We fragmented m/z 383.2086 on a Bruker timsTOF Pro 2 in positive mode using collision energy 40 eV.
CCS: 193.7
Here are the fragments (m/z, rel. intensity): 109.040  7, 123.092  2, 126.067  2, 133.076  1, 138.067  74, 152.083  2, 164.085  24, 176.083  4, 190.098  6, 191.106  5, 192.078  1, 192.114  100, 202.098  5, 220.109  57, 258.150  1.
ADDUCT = [M+H]+
PRECURSOR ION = C21H27N4O3+
FRAGMENTS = 220.109 C11H14N3O2+, 192.114 C10H14N3O+, 138.067 C6H8N3O+
FORMULA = C21H26N4O3
RDBE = 11
SMILES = COc1ccnc(N2CCC(C(=O)N3CC(C)Oc4ccc(C)cc43)CC2)n1
